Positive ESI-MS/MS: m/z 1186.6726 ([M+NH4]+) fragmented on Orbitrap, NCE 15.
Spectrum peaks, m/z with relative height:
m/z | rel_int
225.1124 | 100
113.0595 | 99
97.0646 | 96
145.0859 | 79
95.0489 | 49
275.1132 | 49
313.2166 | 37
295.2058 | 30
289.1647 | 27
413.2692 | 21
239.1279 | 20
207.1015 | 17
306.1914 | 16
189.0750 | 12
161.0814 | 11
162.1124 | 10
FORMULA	C60H96O22
CLASS	Steroids and steroid derivatives
NAME	Hoodigoside I
SMILES	CC=C(C)C(=O)OC1CC2C(CC=C3CC(OC4CC(OC)C(OC5CC(OC)C(OC6CC(OC)C(OC7CC(OC)C(OC8OC(CO)C(O)C(O)C8O)C(C)O7)C(C)O6)C(C)O5)C(C)O4)CCC32C)C2(O)CCC(C(C)=O)C12C
